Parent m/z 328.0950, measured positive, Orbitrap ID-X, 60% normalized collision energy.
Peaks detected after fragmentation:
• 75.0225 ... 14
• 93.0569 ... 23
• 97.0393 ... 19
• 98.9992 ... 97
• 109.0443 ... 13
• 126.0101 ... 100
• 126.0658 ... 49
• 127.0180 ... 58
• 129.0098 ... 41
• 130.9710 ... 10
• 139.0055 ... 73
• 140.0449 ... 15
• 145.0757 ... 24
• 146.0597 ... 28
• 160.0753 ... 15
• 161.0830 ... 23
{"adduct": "[M+H]+", "formula": "C16H14ClN5O", "smiles": "Cc1cccc(NC(=O)c2nnn(-c3ccc(Cl)cc3)n2)c1C"}
